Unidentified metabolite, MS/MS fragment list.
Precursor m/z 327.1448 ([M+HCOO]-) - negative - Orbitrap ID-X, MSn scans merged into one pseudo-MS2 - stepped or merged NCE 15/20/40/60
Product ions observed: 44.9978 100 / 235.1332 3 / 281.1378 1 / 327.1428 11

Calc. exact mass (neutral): 282.1467. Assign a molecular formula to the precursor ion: C16H23O7-. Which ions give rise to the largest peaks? 44.9978 CHO2-. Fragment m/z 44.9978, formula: CHO2-. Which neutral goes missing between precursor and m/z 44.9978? C15H22O5. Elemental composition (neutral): C15H22O5. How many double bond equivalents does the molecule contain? 5. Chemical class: Organoheterocyclic compounds > Naphthofurans. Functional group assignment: lactone; alcohol. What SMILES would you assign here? CC1(C)C(O)CCC2(C)C1C(O)C=C1COC(=O)C12O.
